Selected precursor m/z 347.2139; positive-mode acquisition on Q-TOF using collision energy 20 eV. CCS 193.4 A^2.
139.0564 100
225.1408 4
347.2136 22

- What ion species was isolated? [M+H]+
- Formulas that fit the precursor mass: C11H29F2N6O2P (+2.5 ppm), C20H27FN2O2 (+2.8 ppm), C15H27F5N2O (+6.6 ppm); 28 CHNOPSFCl formulas within 10 ppm
- Elemental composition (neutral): C20H27FN2O2
- Which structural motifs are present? amide, methoxy, tertiary amine, benzene ring, piperazine, aryl fluoride
- Best-matching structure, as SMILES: COc1ccc(CN2CCN(C(=O)C3CC4CCC3C4)CC2)cc1F
